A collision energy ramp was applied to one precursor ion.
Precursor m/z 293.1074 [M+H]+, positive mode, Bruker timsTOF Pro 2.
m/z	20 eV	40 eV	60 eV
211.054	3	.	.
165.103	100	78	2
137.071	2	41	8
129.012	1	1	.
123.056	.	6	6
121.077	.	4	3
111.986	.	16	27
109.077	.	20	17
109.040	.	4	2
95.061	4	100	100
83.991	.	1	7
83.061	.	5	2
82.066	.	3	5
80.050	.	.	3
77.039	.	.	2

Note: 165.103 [C9H13N2O+] is the top peak at low CE, replaced by 95.061 [C5H7N2+] once the energy is high.
- What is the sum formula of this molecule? C13H16N4O2S
- Structure, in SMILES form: Cn1cc(C2OCCCC2NC(=O)c2cscn2)cn1
